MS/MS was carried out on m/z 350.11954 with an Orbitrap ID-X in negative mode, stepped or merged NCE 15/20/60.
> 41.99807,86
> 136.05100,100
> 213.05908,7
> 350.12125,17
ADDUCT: [M-H]-
CANDIDATE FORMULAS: C16H19ClFN5O (+1.7 ppm), C11H24F2NO7P (+2.8 ppm), C19H18ClN5 (+5.0 ppm); 37 CHNOPSFCl formulas within 5 ppm
FORMULA: C16H19ClFN5O
DIAGNOSTIC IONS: 41.99807 = cyanate
SMILES: Cc1cc(CNC(=O)N2CCN(c3ccc(F)cc3Cl)CC2)n[nH]1
